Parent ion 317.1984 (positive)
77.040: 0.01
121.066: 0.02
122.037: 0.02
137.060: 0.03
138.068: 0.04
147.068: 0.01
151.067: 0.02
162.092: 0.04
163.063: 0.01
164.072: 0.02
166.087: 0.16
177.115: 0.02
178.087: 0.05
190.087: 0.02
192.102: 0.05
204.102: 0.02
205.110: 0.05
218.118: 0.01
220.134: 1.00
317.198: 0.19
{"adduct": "[M+H]+", "formula": "C17H24N4O2", "precursor_ion": "C17H25N4O2+", "smiles": "COc1cc(OC)cc(N2CCC(NCc3cc[nH]n3)CC2)c1", "instrument": "Bruker timsTOF Pro 2", "collision_energy": "20/40/60 eV combined", "ccs": "175.7"}
